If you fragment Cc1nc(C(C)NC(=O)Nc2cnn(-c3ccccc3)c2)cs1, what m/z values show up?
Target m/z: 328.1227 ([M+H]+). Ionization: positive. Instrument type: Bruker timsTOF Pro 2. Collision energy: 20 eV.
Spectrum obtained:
High, above 30% of base peak: 126.0375 [C6H8NS+] | Mid, 5-30%: 143.0641 [C6H11N2S+]; 203.0932 [C10H11N4O+]; 160.0875 [C9H10N3+]; 186.0666 [C10H8N3O+] | Low, below 5%: 169.0433 [C7H9N2OS+]; 328.1230 [C16H18N5OS+]
CCS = 182.6
